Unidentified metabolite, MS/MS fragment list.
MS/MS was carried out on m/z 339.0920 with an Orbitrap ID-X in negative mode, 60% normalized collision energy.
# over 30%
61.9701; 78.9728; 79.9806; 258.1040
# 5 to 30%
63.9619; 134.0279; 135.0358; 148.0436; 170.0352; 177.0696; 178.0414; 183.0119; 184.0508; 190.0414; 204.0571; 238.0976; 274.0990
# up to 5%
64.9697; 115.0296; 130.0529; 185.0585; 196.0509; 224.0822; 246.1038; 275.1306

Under [M-H]-, neutral M equals 339.0920 + 1.0073 = 340.0993 Da.
Formula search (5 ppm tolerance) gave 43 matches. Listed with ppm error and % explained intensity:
C9H17F5N4O2S +0.1 ppm, 65%
C17H16N4O2S -0.4 ppm, 83%
C10H21F4N2O2PS -1.4 ppm, 61%
C9H20N6O4S2 +1.6 ppm, 77%
C14H17FN4O3S -3.7 ppm, 100%
Formula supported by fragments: C14H17FN4O3S, -3.7 ppm, RDBE 8.
Which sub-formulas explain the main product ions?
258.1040 C14H13FN3O-, loss of H3NO2S
170.0352 C9H4N3O-, loss of C5H12FNO2S
135.0358 C7H4FN2-, loss of C7H12N2O3S
79.9806 H2NO2S-, loss of C14H14FN3O
78.9728 HNO2S-, loss of C14H15FN3O
63.9619 O2S-, loss of C14H16FN4O
61.9701 NOS-, loss of C14H16FN3O2
Cleavage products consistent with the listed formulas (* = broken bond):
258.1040 *CC1CCCN(C(=O)c2cc3nc[nH]c3cc2F)C1
135.0358 *c1cc2nc[nH]c2cc1F
79.9806 *S(N)(=O)=O
78.9728 *S(N)(=O)=O
Match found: C14H17FN4O3S / NS(=O)(=O)CC1CCCN(C(=O)c2cc3nc[nH]c3cc2F)C1
